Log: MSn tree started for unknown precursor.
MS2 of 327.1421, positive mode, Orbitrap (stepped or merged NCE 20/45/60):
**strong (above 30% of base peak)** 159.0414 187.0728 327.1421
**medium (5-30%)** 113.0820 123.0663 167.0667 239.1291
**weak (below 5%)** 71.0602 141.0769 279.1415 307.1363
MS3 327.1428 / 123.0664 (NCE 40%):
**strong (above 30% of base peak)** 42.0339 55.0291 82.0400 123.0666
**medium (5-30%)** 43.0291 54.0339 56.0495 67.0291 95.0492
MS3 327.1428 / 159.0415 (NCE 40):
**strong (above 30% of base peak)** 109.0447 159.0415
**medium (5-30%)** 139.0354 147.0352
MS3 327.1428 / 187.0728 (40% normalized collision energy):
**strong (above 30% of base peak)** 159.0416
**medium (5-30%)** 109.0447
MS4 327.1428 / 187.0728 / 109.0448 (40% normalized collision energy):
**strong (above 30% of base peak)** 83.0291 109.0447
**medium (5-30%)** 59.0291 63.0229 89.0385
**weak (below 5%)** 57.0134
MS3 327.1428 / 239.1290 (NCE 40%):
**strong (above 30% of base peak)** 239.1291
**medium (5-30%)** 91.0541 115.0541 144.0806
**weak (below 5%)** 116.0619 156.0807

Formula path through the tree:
C15H18F3N4O+, minus C10H11F3O gives C5H7N4+
C15H18F3N4O+, minus C5H8N4O gives C10H10F3+, minus C3H4F2 gives C7H6F+
C15H18F3N4O+, minus CH3F3O gives C14H15N4+
Question: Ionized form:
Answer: [M+H]+
Question: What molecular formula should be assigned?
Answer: C15H17F3N4O
Question: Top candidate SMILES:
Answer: Cc1nc(NC(=O)C(C)(C)c2cccc(C(F)(F)F)c2)nn1C
Question: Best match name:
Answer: N-(1,5-dimethyl-1H-1,2,4-triazol-3-yl)-2-methyl-2-[3-(trifluoromethyl)phenyl]propanamide
